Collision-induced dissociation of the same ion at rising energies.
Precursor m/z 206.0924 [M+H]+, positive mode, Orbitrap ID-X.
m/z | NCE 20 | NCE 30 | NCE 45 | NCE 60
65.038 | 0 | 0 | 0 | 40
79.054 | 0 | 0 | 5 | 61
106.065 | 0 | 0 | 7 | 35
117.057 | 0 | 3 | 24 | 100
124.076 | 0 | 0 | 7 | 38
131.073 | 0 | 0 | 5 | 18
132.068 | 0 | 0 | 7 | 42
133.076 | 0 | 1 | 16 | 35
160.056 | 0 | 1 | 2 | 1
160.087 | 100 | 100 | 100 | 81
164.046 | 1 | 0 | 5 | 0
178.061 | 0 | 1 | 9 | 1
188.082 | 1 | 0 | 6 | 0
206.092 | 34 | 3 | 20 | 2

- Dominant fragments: 160.087 C9H10N3+
- Proposed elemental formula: C10H11N3O2
- Best-matching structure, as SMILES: Cc1cnc2c(c1)c(C)nn2CC(=O)O
